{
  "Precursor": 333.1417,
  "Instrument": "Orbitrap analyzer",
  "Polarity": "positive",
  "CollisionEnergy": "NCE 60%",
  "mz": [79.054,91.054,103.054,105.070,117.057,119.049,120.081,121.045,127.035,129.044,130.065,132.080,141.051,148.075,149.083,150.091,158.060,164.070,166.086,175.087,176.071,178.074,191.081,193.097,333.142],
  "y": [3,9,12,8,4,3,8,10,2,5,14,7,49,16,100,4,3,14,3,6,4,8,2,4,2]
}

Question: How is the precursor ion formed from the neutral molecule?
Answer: [M+H]+
Question: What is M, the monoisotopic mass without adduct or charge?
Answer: 332.1336
Question: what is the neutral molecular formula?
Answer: C18H18F2N2O2
Question: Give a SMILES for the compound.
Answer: O=C(NCCc1cccc(F)c1F)c1cc(=O)[nH]c2c1CCCC2
